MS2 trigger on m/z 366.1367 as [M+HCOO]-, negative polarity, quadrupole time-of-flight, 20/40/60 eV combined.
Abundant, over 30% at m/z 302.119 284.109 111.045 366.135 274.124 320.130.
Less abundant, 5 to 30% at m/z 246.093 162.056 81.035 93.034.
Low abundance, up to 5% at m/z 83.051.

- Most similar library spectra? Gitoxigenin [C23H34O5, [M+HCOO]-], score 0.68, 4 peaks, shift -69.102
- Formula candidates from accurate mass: C10H20FN7O2S (+0.5 ppm), C9H22ClF2N5O3 (+1.8 ppm), C17H20FNO4 (+2.7 ppm); 34 CHNOPSFCl formulas within 10 ppm
- Identify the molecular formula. C17H20FNO4
- Ring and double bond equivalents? 8
- SMILES: O=C(NC1CC(c2ccccc2F)C1)C1=CC(O)C(O)C(O)C1
